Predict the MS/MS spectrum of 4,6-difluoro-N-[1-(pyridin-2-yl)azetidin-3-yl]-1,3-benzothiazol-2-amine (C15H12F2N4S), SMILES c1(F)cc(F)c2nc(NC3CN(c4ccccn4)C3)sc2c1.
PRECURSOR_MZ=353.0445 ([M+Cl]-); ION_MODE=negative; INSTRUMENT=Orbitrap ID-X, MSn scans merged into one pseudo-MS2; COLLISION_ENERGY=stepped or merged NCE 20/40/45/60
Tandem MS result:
BIG PEAKS:
211.0137; 184.0030 [C8H4F2NS-]
MID-SIZE PEAKS:
317.0662 [C15H11F2N4S-]; 184.9983 [C7H3F2N2S-]; 183.9905 [C7H2F2N2S-]; 93.0453 [C5H5N2-]; 70.9832
SMALL PEAKS:
138.0156; 57.9754
